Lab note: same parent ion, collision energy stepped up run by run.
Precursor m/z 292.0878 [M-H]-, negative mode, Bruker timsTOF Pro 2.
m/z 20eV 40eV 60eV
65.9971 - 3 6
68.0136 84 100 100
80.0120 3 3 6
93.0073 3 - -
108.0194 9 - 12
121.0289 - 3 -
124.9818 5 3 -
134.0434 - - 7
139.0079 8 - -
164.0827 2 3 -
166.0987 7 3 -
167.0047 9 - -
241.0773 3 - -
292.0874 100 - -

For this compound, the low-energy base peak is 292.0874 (C12H14N5O2S-) and the high-energy base peak is 68.0136 (C3H2NO-).
{"formula": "C12H15N5O2S", "smiles": "CC(C)N1CC(Nc2nnc(-c3ccon3)s2)CC1=O", "name": "4-{[5-(1,2-oxazol-3-yl)-1,3,4-thiadiazol-2-yl]amino}-1-(propan-2-yl)pyrrolidin-2-one"}
